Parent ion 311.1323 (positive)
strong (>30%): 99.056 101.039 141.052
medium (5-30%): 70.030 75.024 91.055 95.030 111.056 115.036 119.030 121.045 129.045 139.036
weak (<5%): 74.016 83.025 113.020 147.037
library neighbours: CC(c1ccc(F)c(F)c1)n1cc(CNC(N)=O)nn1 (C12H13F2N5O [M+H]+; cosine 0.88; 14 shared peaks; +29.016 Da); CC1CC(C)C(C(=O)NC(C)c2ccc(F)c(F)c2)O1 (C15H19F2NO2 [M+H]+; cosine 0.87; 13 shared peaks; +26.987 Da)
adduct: [M+H]+
candidate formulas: C14H16F2N4O2 (+2.9 ppm), C13H26O4S2 (-7.2 ppm), C13H18N4O5 (-8.7 ppm); 36 CHNOPSFCl formulas within 10 ppm
formula: C14H16F2N4O2
fragments: 141.052 C8H7F2+; 101.039 C8H5+; 99.056 C4H7N2O+
diagnostic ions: 91.055 = benzyl/tropylium
groups: urea, benzene ring, aryl fluoride
name: 1-[1-(3,4-difluorophenyl)ethyl]-3-[2-(3-methyl-1,2,4-oxadiazol-5-yl)ethyl]urea
smiles: Cc1noc(CCNC(=O)NC(C)c2ccc(F)c(F)c2)n1
instrument: Bruker timsTOF Pro 2
collision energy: 60 eV
ccs: 169.5
